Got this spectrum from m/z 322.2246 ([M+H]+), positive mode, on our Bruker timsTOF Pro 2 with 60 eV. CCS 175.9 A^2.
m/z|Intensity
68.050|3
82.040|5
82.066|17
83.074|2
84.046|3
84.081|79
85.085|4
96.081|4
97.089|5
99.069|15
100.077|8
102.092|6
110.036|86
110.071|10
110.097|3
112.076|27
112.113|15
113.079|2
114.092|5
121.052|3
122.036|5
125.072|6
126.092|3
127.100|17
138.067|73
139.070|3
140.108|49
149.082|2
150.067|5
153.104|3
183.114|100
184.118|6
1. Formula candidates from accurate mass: C16H27N5O2 (+2.6 ppm), C15H31NO6 (+6.8 ppm), C13H31N5O2S (-7.9 ppm); 10 CHNOPSFCl formulas within 10 ppm
2. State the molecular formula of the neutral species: C16H27N5O2
3. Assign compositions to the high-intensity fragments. 183.114 C9H15N2O2+, 140.108 C8H14NO+, 138.067 C6H8N3O+, 127.100 C5H11N4+, 112.076 C6H10NO+, 110.036 C4H4N3O+, 84.081 C5H10N+, 82.066 C5H8N+
4. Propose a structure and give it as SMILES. CCn1cc(NC(=O)N2CCC(N3CCOC(C)C3)CC2)cn1
